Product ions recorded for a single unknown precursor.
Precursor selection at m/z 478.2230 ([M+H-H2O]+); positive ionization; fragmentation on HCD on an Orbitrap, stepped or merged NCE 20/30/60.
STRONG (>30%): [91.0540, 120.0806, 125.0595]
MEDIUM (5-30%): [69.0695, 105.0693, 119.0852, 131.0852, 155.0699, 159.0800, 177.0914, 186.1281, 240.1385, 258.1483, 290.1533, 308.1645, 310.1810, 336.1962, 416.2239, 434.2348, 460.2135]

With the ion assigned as [M+H-H2O]+, the free molecule has mass 478.2230 + 17.0033 = 495.2263.
Candidate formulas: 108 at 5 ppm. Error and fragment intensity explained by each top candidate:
C21H33N7O5S -0.2 ppm, 97%
C28H33NO7 +1.2 ppm, 97%
C26H35F2NO4S +1.6 ppm, 97%
Tied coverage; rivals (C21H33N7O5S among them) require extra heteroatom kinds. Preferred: C28H33NO7, +1.2 ppm, RDBE 13.
What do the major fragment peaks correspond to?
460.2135 C28H30NO5+, loss of water (H2O)
434.2348 C27H32NO4+, loss of carbon dioxide (CO2)
416.2239 C27H30NO3+, loss of CH2O3
186.1281 C13H16N+, loss of C15H16O6
120.0806 C8H10N+, loss of C20H22O6
91.0540 C7H7+, loss of C21H25NO6; benzyl/tropylium
69.0695 C5H9+, loss of C23H23NO6
Possible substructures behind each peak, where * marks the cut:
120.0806 *NC(*)Cc1ccccc1
91.0540 *Cc1ccccc1
NP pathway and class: Alkaloids > Pseudoalkaloids > Cytochalasan alkaloids
Reported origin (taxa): Mariannaea elegans, Aspergillus flavipes, Aspergillus clavatus and 3 more
Spectrum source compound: CC1CC=CC2C3OC3(C)C(C)C3C(Cc4ccccc4)NC(=O)C23OC(=O)OC=CC(C)(O)C1=O, C28H33NO7.
